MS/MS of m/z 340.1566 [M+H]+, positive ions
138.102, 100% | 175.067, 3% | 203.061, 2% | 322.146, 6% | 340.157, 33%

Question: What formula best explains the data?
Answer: C18H18FN5O
Question: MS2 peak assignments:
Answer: 322.146 C18H17FN5+, 138.102 C7H12N3+
Question: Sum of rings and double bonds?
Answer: 12
Question: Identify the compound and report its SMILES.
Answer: c1(-n2ccc(CC(=O)Nc3cc4n(n3)CCCC4)n2)ccc(F)cc1
Question: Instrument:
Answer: Orbitrap ID-X
Question: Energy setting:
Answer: 20% (normalized)
